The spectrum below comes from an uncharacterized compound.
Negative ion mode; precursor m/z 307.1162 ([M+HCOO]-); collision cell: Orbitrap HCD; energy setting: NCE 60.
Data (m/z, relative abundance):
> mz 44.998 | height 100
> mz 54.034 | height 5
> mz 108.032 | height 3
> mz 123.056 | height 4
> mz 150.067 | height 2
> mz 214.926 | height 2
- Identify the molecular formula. C11H14N6O2
- Structure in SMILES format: COc1ccnc(N2CC(O)(c3cnnn3C)C2)n1
